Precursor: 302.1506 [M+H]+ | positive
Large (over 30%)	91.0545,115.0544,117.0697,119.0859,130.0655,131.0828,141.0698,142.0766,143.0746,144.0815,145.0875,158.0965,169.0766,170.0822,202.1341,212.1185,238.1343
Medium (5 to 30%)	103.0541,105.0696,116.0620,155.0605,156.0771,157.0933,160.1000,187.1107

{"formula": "C16H19N3O3", "fragments": "238.1343 C15H16N3+, 212.1185 C13H14N3+, 202.1341 C12H16N3+, 169.0766 C11H9N2+, 156.0771 C6H10N3O2+, 119.0859 C9H11+, 117.0697 C9H9+, 105.0696 C8H9+", "smiles": "Cc1cc(C)c(-c2cc(NC(=O)CCC(=O)O)[nH]n2)cc1C", "name": "3-{[3-(2,4,5-trimethylphenyl)-1H-pyrazol-5-yl]carbamoyl}propanoic acid", "instrument": "Bruker timsTOF Pro 2", "collision_energy": "60 eV", "ccs": "178.1"}
